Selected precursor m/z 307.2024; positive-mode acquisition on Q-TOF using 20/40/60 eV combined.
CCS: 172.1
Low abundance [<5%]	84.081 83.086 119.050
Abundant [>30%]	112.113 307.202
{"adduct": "[M+H]+", "neutral_mass": "306.1943", "formula": "C17H26N2O3", "precursor_ion": "C17H27N2O3+", "fragments": "112.113 C7H14N+", "diagnostic_ions": "84.081 = tetrahydropyridinium (piperidine type)", "smiles": "COc1ccccc1OCCNC(=O)CN1CCCCC1C"}
